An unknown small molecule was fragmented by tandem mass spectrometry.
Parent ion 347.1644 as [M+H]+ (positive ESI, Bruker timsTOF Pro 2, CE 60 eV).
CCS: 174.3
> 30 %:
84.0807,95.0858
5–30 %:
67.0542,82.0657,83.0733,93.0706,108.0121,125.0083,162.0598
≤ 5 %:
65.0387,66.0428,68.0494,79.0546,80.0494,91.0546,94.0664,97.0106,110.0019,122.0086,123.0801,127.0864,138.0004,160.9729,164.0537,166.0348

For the [M+H]+ case the neutral comes to 347.1644 - 1.0073 = 346.1571 Da.
66 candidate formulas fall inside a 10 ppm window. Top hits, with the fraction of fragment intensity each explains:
C16H22N6OS -1.3 ppm, 99%
C13H20F2N6O3 +1.8 ppm, 99%
C15H26N2O5S +2.5 ppm, 99%
C13H23FN6O2S -4.6 ppm, 99%
Coverage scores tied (C15H26N2O5S, C16H22N6OS); formula set to C15H26N2O5S (+2.5 ppm, RDBE 4).
Fragment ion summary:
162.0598 C6H12NO2S+, loss of C9H15NO3
108.0121 C2H6NO2S+, loss of C13H21NO3
95.0858 C7H11+, loss of C8H16N2O5S
93.0706 C7H9+, loss of C8H18N2O5S
84.0807 C5H10N+, loss of C10H17NO5S; tetrahydropyridinium (piperidine type)
82.0657 C5H8N+, loss of C10H19NO5S
67.0542 C5H7+, loss of C10H20N2O5S
Substructure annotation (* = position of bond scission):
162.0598 *C1CCN(S(C)(=O)=O)CC1
95.0858 *C1(*)CCCCCC1
93.0706 *C1(*)CCCCCC1
84.0807 *C1CCN(*)CC1
Everything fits CS(=O)(=O)N1CCC(NC(=O)C2(C(=O)O)CCCCCC2)CC1, a C15H26N2O5S molecule.
